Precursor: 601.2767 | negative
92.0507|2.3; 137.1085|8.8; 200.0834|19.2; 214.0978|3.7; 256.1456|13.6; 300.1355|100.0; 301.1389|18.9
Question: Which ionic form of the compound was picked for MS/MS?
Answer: [2M-H]-
Question: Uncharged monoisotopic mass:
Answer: 301.1426
Question: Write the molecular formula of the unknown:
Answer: C16H19N3O3
Question: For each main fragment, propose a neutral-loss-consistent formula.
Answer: 300.1355 C16H18N3O3-; 256.1456 C15H18N3O-; 200.0834 C11H10N3O-
Question: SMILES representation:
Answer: Cc1c(C(=O)Nc2cccc(C(=O)O)c2)cnn1CC(C)C
Question: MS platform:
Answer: Bruker timsTOF Pro 2
Question: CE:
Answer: 40 eV
Question: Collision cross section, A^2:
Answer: 266.8
